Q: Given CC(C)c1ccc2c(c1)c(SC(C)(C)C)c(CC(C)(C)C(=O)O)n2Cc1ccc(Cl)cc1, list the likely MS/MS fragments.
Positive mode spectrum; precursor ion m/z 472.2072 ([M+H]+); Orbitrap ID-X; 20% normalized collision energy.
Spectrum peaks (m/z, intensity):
57.0698	203
125.0151	291
272.1105	54
286.1260	57
290.1210	493
291.1289	858
328.0919	257
347.1911	73
374.0974	143
383.1648	89
398.1335	147
416.1441	999
